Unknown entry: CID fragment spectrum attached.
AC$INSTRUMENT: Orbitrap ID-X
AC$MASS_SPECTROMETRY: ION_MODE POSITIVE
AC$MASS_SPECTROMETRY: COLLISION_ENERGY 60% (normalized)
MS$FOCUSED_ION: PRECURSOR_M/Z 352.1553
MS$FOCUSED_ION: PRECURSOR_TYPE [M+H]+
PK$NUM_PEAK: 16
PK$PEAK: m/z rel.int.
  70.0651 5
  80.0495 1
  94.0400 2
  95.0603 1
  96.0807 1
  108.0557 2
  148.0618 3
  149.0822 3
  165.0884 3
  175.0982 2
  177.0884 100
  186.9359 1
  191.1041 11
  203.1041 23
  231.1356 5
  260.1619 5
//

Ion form [M+H]+; neutral M computed as 352.1553 - 1.0073 = 351.1480.
Q: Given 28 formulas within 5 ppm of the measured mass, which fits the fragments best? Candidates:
C16H24F3NO2S +0.1 ppm, 92%
C14H18F5N5 -0.6 ppm, 96%
C14H21N7O2S +0.8 ppm, 99%
C11H19F6N5O -3.9 ppm, 77%
m/z 260.1619 -> C12H18N7+ (from C14H21N7O2S); no match within C14H18F5N5.
Note: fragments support C14H21N7O2S best. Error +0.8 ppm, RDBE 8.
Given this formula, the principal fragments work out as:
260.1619 C12H18N7+, loss of C2H4O2S
231.1356 C11H15N6+, loss of C3H7NO2S
203.1041 C9H11N6+, loss of C5H11NO2S
191.1041 C8H11N6+, loss of C6H11NO2S
177.0884 C7H9N6+, loss of C7H13NO2S
149.0822 C7H9N4+, loss of C7H13N3O2S
70.0651 C4H8N+, loss of C10H14N6O2S
The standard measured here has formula C14H21N7O2S and structure Cn1c(-c2ccn[nH]2)nnc1N1CCC(N2CCCS2(=O)=O)CC1.
